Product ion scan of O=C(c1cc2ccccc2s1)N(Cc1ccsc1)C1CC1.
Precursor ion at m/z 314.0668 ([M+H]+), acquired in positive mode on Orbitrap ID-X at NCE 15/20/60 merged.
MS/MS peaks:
Big peaks (>30%)	97.0104 [C5H5S+], 161.0055 [C9H5OS+]
Mid-size peaks (5-30%)	133.0105 [C8H5S+], 314.0661 [C17H16NOS2+]
Small peaks (<5%)	84.0441 [C4H6NO+], 89.0383, 147.0263, 151.0212 [C8H7OS+]
